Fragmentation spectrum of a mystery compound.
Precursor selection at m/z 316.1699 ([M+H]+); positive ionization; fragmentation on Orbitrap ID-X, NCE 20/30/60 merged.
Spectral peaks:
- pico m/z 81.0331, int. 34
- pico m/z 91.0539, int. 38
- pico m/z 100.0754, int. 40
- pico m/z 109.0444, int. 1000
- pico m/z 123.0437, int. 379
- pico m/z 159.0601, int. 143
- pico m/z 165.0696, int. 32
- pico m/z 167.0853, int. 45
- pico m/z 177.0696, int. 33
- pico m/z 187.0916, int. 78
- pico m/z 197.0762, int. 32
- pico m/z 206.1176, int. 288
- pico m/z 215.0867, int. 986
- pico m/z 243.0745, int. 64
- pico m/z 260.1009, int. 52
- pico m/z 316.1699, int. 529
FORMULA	C19H22FNO2
GROUPS	secondary amine, benzene ring, aryl fluoride
NAME	N-{3-[(2-fluorobenzyl)oxy]benzyl}-N-(tetrahydro-2-furanylmethyl)amine
SMILES	Fc1ccccc1COc1cccc(CNCC2CCCO2)c1
